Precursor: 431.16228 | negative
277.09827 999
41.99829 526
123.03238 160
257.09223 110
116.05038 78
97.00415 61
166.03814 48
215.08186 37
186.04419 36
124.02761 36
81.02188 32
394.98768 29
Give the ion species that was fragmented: [M+HCOO]-. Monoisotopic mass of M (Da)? 386.1642. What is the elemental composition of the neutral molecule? C21H23FN2O4. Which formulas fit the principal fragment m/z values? 277.09827 C17H13N2O2-; 257.09223 C14H13N2O3-; 123.03238 C6H5NO2-; 116.05038 C8H6N-; 41.99829 CNO-. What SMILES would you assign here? c1ccccc1CC(NC(=O)OCc1ccccc1)C(=O)NC(C)C(=O)CF. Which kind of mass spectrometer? Orbitrap ID-X, MSn scans merged into one pseudo-MS2. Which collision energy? merged NCE 15/20/40/60.
